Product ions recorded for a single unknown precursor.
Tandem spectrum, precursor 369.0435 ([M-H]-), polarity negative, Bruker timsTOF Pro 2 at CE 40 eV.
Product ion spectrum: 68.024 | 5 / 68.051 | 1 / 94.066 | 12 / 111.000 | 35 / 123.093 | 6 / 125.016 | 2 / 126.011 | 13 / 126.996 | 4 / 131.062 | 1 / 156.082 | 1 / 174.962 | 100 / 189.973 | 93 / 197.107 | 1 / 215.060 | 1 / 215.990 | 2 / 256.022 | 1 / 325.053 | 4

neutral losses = CO2 (carbon dioxide) to 325.053
formula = C14H15ClN4O4S
smiles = O=C(O)c1ccc(Cl)cc1S(=O)(=O)N1CCCC(n2ccnn2)C1
name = 4-chloro-2-{[3-(1H-1,2,3-triazol-1-yl)piperidin-1-yl]sulfonyl}benzoic acid
